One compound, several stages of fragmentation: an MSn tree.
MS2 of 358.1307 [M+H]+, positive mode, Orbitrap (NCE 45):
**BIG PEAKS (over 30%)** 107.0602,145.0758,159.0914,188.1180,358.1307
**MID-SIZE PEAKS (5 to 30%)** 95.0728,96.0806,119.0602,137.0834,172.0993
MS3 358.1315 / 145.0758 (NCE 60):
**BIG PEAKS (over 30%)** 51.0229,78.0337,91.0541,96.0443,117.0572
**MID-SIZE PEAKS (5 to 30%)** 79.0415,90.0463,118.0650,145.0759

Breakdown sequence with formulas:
C19H21ClN3O2+, minus C10H12ClNO2 gives C9H9N2+
- Molecular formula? C19H20ClN3O2
- Putative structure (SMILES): c1cccnc1N1CC2CCN(C(=O)COc3ccc(Cl)cc3)C2C1
